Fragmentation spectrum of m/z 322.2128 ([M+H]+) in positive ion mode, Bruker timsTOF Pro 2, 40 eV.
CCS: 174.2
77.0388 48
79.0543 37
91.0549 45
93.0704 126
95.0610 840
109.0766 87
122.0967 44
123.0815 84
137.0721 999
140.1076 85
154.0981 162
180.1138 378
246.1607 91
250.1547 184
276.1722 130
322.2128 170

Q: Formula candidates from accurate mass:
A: C17H27N3O3 (+0.9 ppm), C15H29F2N3S (+1.6 ppm), C12H28ClN7O (+3.5 ppm), C15H32NO4P (-4.3 ppm), C17H30ClF2N (+6.3 ppm); 15 CHNOPSFCl formulas within 10 ppm
Q: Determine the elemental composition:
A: C17H27N3O3
Q: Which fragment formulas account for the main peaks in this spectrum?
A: 276.1722 C15H22N3O2+, 250.1547 C13H20N3O2+, 246.1607 C14H20N3O+, 180.1138 C9H14N3O+, 154.0981 C7H12N3O+, 137.0721 C7H9N2O+, 95.0610 C5H7N2+, 93.0704 C7H9+
Q: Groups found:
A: amide, imidazole
Q: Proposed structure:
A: C(CC(=O)NC1CC(OCC)C12CCOCC2)c1cncn1C
